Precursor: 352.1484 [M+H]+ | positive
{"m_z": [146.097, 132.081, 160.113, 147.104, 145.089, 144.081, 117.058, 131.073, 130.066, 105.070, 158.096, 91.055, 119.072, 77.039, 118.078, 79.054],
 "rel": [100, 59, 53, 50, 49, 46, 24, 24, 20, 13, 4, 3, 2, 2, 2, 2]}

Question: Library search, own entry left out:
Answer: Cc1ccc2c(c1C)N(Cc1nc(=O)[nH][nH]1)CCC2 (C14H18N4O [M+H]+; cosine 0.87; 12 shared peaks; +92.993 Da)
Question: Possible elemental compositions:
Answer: C12H23ClFN7S (+0.9 ppm), C20H21N3OS (+1.7 ppm), C14H24Cl2FN5 (+5.3 ppm), C11H20F2N7O2P (+7.7 ppm), C13H22FN3O7 (-8.7 ppm); 63 CHNOPSFCl formulas within 10 ppm
Question: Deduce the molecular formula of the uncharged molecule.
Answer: C20H21N3OS
Question: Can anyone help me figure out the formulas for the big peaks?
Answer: 160.113 C11H14N+, 147.104 C10H13N+, 146.097 C10H12N+, 145.089 C10H11N+, 132.081 C9H10N+
Question: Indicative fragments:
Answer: 91.055 = benzyl/tropylium
Question: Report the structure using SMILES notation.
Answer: C(=O)(CN1CCCc2cc(C)ccc21)Nc1sc2c(c1C#N)CCC2
Question: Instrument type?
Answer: Bruker timsTOF Pro 2
Question: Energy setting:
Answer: 60 eV
Question: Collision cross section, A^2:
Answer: 187.3
